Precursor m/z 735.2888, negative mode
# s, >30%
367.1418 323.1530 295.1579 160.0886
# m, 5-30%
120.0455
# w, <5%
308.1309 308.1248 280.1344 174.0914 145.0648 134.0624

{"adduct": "[2M-H]-", "neutral_mass": "368.1485", "formula": "C19H20N4O4", "smiles": "c1cc(OC)ccc1C(NC(=O)c1cc(C)nc2c1c(C)nn2C)C(=O)O", "instrument": "Bruker timsTOF Pro 2", "collision_energy": "20/40/60 eV combined", "ccs": "265.5"}
